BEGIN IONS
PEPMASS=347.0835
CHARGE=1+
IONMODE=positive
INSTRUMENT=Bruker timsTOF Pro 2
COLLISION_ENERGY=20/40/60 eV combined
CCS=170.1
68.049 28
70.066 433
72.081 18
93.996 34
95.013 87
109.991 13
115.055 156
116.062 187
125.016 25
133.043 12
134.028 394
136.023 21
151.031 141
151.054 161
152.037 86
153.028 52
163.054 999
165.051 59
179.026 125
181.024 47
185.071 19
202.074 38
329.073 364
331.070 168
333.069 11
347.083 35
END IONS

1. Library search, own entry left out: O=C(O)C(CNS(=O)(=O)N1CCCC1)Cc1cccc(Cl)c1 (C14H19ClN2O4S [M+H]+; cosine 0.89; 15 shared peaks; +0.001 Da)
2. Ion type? [M+H]+
3. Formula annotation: C14H19ClN2O4S
4. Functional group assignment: carboxylic acid, sulfonamide, benzene ring, pyrrolidine, aryl chloride
5. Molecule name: 2-[(4-chlorophenyl)methyl]-3-[(pyrrolidine-1-sulfonyl)amino]propanoic acid
6. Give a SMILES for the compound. O=C(O)C(CNS(=O)(=O)N1CCCC1)Cc1ccc(Cl)cc1
